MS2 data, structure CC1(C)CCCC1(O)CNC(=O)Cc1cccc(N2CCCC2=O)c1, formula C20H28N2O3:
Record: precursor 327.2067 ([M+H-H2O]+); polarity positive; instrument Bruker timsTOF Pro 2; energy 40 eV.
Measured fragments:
Tall (30-100%): m/z 174.0917 [C11H12NO+], 202.0871 [C12H12NO2+]
Medium (5-30%): m/z 109.1017 [C8H13+], 146.0968 [C10H12N+], 186.0921 [C12H12NO+], 214.0876 [C13H12NO2+], 231.1139 [C13H15N2O2+]
Short (0-5%): m/z 126.1285 [C8H16N+]
CCS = 179.1
